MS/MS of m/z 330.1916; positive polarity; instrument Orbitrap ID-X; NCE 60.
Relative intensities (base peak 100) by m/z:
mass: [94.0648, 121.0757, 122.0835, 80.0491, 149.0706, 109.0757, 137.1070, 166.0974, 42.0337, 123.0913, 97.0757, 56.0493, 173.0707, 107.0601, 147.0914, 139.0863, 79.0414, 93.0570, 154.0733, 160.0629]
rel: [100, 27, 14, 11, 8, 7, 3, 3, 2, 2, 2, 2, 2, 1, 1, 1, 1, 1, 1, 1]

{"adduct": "[M+H]+", "neutral_mass": "329.1852", "precursor_ion": "C17H24N5O2+", "fragments": "149.0706 C8H9N2O+; 122.0835 C7H10N2+; 121.0757 C7H9N2+; 109.0757 C6H9N2+; 94.0648 C6H8N+; 80.0491 C5H6N+", "formula": "C17H23N5O2", "rdbe": "9", "groups": "amide, aniline nitrogen, pyridine, pyrazole", "smiles": "Cc1c(C2OCCC2NC(=O)c2ccnc(N(C)C)c2)cnn1C"}
